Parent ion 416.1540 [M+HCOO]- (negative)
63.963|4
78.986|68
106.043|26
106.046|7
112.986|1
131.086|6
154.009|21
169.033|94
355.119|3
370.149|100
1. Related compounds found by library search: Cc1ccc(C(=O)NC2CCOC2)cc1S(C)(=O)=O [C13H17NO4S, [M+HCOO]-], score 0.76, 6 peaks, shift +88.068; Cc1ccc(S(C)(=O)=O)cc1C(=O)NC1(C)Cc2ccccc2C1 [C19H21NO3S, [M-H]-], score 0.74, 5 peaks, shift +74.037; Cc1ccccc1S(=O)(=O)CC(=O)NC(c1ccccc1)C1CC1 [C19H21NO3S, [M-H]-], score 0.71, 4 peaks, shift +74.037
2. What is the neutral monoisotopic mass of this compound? 371.1555
3. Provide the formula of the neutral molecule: C21H25NO3S
4. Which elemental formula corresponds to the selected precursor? C22H26NO5S-
5. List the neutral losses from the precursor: CH2O2 (formic acid from the adduct) to 370.149
6. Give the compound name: 3-methanesulfonyl-4-methyl-N-[1-(5,6,7,8-tetrahydronaphthalen-2-yl)ethyl]benzamide
7. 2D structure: Cc1ccc(C(=O)NC(C)c2ccc3c(c2)CCCC3)cc1S(C)(=O)=O
8. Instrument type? Bruker timsTOF Pro 2
9. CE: 40 eV
10. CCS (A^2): 206.3
